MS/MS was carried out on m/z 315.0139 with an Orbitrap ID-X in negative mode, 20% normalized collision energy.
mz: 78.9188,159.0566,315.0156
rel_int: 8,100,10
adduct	[M-H]-
formula	C15H13BrN2O
precursor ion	C15H12BrN2O-
fragments	159.0566 C9H7N2O-, 78.9188 Br-
groups	lactam; aniline nitrogen; benzene ring; aryl bromide
smiles	CC1(c2ccc(Br)cc2)NC(=O)c2ccccc2N1
